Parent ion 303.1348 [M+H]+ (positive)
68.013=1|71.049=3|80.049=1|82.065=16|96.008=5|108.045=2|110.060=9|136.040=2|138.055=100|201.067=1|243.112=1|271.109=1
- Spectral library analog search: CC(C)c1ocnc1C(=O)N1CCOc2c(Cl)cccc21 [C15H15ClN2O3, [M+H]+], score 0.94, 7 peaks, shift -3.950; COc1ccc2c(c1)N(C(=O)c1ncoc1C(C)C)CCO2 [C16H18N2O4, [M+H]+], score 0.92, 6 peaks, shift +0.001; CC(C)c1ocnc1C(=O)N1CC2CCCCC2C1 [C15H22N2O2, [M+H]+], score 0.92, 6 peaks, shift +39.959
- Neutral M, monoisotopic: 302.1267
- Formula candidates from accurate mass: C9H15F5N6 (-1.0 ppm), C16H18N2O4 (+2.9 ppm), C12H22F3O3P (+5.5 ppm), C11H24FO6P (-6.4 ppm); 40 CHNOPSFCl formulas within 10 ppm
- what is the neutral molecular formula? C16H18N2O4
- What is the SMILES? COC(=O)c1cc(NC(=O)c2ncoc2C(C)C)ccc1C
- MS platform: Bruker timsTOF Pro 2
- Energy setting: 40 eV
- Collision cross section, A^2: 176.0
